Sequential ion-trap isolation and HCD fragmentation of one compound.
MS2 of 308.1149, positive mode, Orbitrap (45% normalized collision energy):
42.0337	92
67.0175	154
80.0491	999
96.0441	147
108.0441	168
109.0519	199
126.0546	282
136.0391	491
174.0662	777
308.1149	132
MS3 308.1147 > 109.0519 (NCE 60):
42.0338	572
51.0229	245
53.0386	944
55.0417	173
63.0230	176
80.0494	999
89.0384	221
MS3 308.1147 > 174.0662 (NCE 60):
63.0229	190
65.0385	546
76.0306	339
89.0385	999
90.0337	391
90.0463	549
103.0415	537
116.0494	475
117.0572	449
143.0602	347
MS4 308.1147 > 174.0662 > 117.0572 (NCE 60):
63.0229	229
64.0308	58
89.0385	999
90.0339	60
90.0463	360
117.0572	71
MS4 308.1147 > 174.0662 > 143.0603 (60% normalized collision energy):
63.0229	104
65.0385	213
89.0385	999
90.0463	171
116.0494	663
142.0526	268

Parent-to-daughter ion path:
C16H14N5O2+ -(C10H7N4O)-> C6H7NO+
Precursor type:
[M+H]+
Give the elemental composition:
C16H13N5O2
Which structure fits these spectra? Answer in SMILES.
Cn1nc2ccccc2c1-c1noc(-c2ccn(C)c(=O)c2)n1
